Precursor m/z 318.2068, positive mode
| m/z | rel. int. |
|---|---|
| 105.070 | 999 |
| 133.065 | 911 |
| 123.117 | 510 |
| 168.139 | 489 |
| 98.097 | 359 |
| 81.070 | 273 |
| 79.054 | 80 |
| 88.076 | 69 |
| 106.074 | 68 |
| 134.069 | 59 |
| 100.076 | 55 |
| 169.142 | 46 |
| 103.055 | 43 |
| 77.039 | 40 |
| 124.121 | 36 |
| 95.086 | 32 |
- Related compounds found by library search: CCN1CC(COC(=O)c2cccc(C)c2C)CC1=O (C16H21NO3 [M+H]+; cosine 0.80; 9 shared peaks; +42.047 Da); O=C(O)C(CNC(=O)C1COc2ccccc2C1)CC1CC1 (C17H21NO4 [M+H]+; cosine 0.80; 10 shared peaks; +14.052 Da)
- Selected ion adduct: [M+H]+
- Which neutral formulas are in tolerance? C12H27N7OS (-0.8 ppm), C19H27NO3 (+1.4 ppm), C12H24FN7O2 (+6.2 ppm), C16H31NO3S (-9.3 ppm); 13 CHNOPSFCl formulas within 10 ppm
- Molecular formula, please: C19H27NO3
- Structurally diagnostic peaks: 77.039 = phenyl
- Assigned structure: CC1Oc2ccccc2C1NC(=O)C(C)(C)C1CCC(O)CC1
- MS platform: Bruker timsTOF Pro 2
- CE: 40 eV
- CCS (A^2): 177.6
